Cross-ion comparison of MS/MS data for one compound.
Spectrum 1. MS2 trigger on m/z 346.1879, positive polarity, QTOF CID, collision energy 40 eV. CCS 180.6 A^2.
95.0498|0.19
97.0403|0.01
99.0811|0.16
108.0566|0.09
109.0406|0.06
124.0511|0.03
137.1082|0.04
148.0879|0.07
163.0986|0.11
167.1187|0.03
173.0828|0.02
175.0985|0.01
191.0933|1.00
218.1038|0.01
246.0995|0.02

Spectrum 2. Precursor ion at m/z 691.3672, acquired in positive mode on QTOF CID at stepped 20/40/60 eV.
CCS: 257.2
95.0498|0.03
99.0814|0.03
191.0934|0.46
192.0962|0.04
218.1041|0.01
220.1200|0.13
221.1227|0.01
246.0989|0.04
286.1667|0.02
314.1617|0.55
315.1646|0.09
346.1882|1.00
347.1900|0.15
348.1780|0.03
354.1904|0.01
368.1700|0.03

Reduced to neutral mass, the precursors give 345.1806 from 346.1879 as [M+H]+; 345.1800 from 691.3672 as [2M+H]+.
Chemical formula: C17H23N5O3. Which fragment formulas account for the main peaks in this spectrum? from the [2M+H]+ precursor, 346.1882 C17H24N5O3+, 314.1617 C16H20N5O2+, 246.0989 C11H12N5O2+, 220.1200 C10H14N5O+, 191.0934 C9H11N4O+. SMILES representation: COC1(C(=O)N2CC(C)(c3nnc(-c4cn(C)cn4)o3)C2)CCCC1. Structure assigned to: 2-[1-(1-methoxycyclopentanecarbonyl)-3-methylazetidin-3-yl]-5-(1-methyl-1H-imidazol-4-yl)-1,3,4-oxadiazole.
